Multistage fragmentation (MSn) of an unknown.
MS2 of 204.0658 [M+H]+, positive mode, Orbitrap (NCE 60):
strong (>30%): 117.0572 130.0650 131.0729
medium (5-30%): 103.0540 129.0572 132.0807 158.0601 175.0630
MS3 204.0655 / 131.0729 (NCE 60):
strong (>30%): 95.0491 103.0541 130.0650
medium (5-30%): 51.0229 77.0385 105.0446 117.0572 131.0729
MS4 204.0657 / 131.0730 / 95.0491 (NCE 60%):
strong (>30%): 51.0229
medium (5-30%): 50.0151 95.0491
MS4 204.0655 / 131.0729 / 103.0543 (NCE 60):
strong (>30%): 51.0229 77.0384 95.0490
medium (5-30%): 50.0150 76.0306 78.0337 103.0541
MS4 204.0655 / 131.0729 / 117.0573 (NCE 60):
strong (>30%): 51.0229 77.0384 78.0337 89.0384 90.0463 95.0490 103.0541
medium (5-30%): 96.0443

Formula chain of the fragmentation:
C11H10NO3+, minus C2HO3 gives C9H9N+, minus CH2N gives C8H7+
C11H10NO3+, minus C2HO3 gives C9H9N+, minus CH2 gives C8H7N+
Q: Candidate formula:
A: C11H9NO3
Q: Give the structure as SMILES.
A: Cc1nc(-c2ccco2)ccc1C(=O)O
